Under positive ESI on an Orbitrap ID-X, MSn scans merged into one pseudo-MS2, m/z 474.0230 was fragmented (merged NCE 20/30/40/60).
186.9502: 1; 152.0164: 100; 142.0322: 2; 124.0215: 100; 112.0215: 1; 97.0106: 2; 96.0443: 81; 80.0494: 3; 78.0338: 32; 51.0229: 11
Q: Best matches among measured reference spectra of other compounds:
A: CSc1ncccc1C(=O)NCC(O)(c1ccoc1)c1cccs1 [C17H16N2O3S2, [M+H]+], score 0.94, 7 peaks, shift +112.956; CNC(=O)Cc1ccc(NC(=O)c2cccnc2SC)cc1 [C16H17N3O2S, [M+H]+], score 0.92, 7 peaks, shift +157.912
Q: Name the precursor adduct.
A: [M+H]+
Q: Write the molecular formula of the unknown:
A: C19H16BrN5O3S
Q: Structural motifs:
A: ester; amide; thioether; benzene ring; pyridine; pyrazole; aryl bromide
Q: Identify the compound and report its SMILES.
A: c1(OC(=O)c2c(Br)cnn2C)cccc(C=NNC(=O)CSc2ccccn2)c1
